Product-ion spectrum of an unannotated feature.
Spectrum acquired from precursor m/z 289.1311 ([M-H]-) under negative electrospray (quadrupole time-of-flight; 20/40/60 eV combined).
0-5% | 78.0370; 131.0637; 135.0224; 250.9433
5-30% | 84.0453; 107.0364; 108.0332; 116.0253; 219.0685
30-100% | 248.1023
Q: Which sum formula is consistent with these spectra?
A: C14H18N4O3
Q: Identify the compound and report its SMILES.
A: n1oc(C)c(N(C)C(=O)Nc2ccc(OCC)nc2)c1C
Q: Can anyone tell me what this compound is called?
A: 3-(3,5-dimethyl-1,2-oxazol-4-yl)-1-(6-ethoxypyridin-3-yl)-3-methylurea
